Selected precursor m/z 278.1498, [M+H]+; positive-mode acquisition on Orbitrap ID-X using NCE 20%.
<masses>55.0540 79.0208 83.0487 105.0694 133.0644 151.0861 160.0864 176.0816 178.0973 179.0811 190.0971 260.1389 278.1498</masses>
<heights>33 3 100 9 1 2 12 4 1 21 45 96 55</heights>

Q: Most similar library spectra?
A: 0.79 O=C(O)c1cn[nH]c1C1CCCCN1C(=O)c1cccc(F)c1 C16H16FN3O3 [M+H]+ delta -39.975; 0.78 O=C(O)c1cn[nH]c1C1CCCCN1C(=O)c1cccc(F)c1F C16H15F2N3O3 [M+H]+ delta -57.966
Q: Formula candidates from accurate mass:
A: C12H21F2N3S (+0.4 ppm), C14H19N3O3 (-0.4 ppm), C8H20N7O2P (+3.3 ppm); 6 CHNOPSFCl formulas within 5 ppm
Q: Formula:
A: C14H19N3O3
Q: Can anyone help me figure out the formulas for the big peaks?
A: 260.1389 C14H18N3O2+; 190.0971 C10H12N3O+; 179.0811 C9H11N2O2+; 176.0816 C9H10N3O+; 160.0864 C9H10N3+; 83.0487 C5H7O+; 55.0540 C4H7+
Q: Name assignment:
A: 2-{[(5,6,7,8-tetrahydro-1,7-naphthyridin-2-yl)formamido]methyl}butanoic acid
Q: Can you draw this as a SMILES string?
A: CCC(CNC(=O)c1ccc2c(n1)CNCC2)C(=O)O
